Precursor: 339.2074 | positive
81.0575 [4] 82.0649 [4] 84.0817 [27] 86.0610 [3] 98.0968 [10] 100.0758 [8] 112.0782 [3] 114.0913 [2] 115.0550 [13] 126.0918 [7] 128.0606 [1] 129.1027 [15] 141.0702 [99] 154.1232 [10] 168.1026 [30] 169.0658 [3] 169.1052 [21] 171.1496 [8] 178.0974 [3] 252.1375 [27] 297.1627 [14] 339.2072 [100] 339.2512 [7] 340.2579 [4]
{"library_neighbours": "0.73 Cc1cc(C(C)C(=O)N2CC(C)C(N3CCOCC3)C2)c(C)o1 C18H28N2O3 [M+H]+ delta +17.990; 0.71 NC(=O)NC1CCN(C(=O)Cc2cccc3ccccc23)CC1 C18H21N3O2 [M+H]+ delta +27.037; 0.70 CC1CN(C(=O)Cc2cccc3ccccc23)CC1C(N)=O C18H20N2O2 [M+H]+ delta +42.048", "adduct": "[M+H]+", "candidate_formulas": "C21H26N2O2 (+2.1 ppm), C17H32ClFO3 (-6.7 ppm), C18H30N2O2S (-7.9 ppm), C14H31FN4S2 (+8.0 ppm), C15H31ClN2O4 (+8.5 ppm); 31 CHNOPSFCl formulas within 10 ppm", "formula": "C21H26N2O2", "neutral_losses": "C4H9NO (morpholine) to 252.1375", "smiles": "C1CN(C2CN(C(=O)Cc3cccc4ccccc34)CC2C)CCO1", "name": "1-[3-methyl-4-(morpholin-4-yl)pyrrolidin-1-yl]-2-(naphthalen-1-yl)ethan-1-one", "instrument": "Bruker timsTOF Pro 2", "collision_energy": "20/40/60 eV combined", "ccs": "256.9"}
